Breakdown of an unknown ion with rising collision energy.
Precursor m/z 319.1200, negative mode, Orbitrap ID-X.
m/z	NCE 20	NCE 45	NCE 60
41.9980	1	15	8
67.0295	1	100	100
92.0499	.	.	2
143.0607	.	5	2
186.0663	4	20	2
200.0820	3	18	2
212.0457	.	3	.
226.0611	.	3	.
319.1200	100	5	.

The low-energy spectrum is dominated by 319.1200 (C18H15N4O2-), the high-energy spectrum by 67.0295 (C3H3N2-).
Precursor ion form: [M-H]-
Exercise: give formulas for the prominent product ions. 200.0820 C11H10N3O-, 186.0663 C10H8N3O-, 67.0295 C3H3N2-, 41.9980 CNO-
Give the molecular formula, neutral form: C18H16N4O2
Identify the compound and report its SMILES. c1cccc(NC(=O)c2nc[nH]c2C(=O)Nc2ccc(C)cc2)c1
